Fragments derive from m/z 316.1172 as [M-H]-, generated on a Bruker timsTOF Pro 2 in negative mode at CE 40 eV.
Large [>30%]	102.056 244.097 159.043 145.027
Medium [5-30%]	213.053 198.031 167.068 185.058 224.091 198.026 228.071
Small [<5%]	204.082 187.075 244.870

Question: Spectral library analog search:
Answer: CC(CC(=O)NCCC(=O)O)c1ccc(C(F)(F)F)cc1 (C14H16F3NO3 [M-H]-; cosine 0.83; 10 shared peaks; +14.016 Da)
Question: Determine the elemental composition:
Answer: C15H18F3NO3
Question: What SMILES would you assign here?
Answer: CC(CC(=O)N(C)CCC(=O)O)c1cccc(C(F)(F)F)c1
